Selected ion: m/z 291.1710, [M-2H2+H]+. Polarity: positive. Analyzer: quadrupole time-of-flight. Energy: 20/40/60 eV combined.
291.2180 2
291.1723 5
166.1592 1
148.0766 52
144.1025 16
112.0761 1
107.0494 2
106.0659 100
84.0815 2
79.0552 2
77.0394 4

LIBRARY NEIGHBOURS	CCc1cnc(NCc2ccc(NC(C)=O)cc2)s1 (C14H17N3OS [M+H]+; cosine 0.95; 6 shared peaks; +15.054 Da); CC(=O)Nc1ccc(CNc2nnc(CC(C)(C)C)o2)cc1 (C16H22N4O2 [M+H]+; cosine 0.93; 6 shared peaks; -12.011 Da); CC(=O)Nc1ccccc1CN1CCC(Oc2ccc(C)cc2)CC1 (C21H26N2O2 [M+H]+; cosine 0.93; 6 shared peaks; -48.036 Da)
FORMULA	C16H26N2O3
FRAGMENTS	148.0766 C9H10NO+, 106.0659 C7H8N+, 77.0394 C6H5+
GROUPS	methoxy; secondary amine; tertiary amine; benzene ring; morpholine
SMILES	CCOc1ccc(CNCC2CN(C)CCO2)cc1OC
